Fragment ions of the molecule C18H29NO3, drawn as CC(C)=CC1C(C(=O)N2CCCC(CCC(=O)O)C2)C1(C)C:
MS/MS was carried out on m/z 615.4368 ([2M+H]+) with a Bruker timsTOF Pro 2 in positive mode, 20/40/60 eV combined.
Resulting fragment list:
mass/charge        relative abundance
-------------------------------------
96.082             0.070
98.095             0.045
123.116            0.170
125.123            0.096
140.105            0.239
141.114            0.034
158.120            0.122
238.143            0.044
240.160            0.132
252.161            0.056
308.222            1.000
Collision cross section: 243.3
